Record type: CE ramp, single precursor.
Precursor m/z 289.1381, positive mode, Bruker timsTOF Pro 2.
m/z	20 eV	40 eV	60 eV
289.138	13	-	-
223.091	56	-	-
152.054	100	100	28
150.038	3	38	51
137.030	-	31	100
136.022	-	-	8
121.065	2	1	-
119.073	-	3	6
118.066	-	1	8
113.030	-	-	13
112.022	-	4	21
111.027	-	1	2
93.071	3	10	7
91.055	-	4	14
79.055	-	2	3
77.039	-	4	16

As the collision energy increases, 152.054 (C8H10NS+) gives way to 137.030 (C7H7NS+) as the dominant ion.
Question: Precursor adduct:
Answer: [M+H]+
Question: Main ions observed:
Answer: 223.091 C11H15N2OS+, 152.054 C8H10NS+, 150.038 C8H8NS+, 137.030 C7H7NS+, 113.030 C5H7NS+, 112.022 C5H6NS+, 93.071 C7H9+, 91.055 C7H7+
Question: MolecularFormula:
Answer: C16H20N2OS
Question: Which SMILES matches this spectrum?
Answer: Cc1csc(C(NC(=O)C2CC3C=CC2C3)C2CC2)n1
